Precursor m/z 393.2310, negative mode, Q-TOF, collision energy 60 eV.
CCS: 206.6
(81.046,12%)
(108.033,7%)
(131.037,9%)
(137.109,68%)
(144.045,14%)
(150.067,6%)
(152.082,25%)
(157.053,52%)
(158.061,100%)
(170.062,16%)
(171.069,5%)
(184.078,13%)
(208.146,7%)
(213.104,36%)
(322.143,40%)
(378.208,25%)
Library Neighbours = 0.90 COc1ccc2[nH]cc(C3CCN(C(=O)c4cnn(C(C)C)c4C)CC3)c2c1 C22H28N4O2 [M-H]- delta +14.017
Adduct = [M-H]-
Neutral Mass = 394.2369
Candidate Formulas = C21H35N2O3P (-0.6 ppm), C17H32F2N4O4 (-2.2 ppm), C23H30N4O2 (+3.6 ppm), C18H30F4N4O (+6.9 ppm); 46 CHNOPSFCl formulas within 10 ppm
Formula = C23H30N4O2
Fragments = 322.143 C18H18N4O2-, 158.061 C10H8NO-, 137.109 C8H13N2-
Smiles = COc1ccc2[nH]cc(C3CCN(C(=O)c4cn(C(C)(C)C)nc4C)CC3)c2c1
